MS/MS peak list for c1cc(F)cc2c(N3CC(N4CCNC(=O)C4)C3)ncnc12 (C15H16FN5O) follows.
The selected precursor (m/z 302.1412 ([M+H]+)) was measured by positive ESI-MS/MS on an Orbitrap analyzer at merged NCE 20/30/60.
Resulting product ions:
44.0495 3
56.0494 12
58.0650 3
82.0650 4
85.0759 23
111.0915 15
113.0708 10
139.0865 8
147.0353 4
149.0509 16
176.0619 64
188.0618 3
190.0775 4
202.0775 13
260.1068 4
274.1466 18
302.1412 100
